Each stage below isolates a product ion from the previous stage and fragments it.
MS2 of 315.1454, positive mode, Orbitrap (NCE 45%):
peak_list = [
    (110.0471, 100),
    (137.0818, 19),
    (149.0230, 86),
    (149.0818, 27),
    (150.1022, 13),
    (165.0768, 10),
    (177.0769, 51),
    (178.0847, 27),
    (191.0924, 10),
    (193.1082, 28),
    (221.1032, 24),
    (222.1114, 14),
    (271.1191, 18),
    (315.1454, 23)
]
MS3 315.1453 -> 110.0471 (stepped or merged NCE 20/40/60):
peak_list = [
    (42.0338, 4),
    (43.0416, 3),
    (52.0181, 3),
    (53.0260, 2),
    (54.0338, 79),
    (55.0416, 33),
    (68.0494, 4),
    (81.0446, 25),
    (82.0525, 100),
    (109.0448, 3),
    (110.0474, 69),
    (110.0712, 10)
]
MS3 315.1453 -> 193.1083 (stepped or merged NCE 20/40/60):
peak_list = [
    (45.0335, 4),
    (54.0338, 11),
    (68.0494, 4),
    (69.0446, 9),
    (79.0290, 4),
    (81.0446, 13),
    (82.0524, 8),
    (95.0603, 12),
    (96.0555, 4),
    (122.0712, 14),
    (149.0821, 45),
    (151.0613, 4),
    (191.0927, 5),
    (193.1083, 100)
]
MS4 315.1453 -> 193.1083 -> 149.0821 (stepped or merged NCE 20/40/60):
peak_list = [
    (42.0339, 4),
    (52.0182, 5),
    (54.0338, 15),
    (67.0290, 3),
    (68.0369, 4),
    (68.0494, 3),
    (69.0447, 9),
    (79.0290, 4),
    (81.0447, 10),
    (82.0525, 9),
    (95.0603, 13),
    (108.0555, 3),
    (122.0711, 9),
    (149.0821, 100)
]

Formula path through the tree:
C16H19N4O3+ -(C7H6O2)-> C9H13N4O+ -(C2H4O)-> C7H9N4+
The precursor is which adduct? [M+H]+. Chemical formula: C16H18N4O3. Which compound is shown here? N-[2-(MORPHOLIN-4-YL)PYRIMIDIN-5-YL]-2-PHENOXYACETAMIDE. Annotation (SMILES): O=C(COc1ccccc1)Nc1cnc(N2CCOCC2)nc1.
